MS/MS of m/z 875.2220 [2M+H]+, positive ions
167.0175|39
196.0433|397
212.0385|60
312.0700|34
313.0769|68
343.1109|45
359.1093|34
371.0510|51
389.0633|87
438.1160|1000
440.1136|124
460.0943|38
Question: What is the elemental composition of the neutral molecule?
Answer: C19H23N3O5S2
Question: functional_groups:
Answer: amide, sulfonamide, benzene ring
Question: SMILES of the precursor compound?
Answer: CNS(=O)(=O)c1ccc(C)c(C(=O)N2CCc3c(cccc3S(=O)(=O)NC)C2)c1
Question: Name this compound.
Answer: N-methyl-2-[2-methyl-5-(methylsulfamoyl)benzoyl]-1,2,3,4-tetrahydroisoquinoline-5-sulfonamide
Question: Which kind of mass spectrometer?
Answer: Bruker timsTOF Pro 2
Question: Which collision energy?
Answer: 60 eV
Question: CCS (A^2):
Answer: 266.6
